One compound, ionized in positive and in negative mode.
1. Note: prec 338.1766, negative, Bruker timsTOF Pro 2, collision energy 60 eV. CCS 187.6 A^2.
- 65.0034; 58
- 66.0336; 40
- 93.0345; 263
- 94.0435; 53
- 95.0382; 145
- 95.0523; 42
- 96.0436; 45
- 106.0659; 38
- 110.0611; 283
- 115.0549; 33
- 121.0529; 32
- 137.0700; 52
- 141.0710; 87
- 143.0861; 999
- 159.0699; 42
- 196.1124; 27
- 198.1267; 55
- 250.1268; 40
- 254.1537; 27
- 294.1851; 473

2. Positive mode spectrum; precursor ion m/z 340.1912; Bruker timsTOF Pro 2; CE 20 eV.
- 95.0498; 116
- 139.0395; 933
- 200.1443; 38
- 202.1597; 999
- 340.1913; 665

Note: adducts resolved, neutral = 339.1839 from 338.1766 as [M-H]-, 339.1839 from 340.1912 as [M+H]+.
1. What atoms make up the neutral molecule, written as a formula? C21H25NO3
2. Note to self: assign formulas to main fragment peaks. from the [M-H]- precursor, 294.1851 C20H24NO-; 143.0861 C11H11-; 110.0611 C6H8NO-; 95.0382 C5H5NO-; 93.0345 C6H5O-
3. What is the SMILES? CC(c1ccc(C(=O)O)o1)N1CCC2(CCc3ccccc3C2)CC1
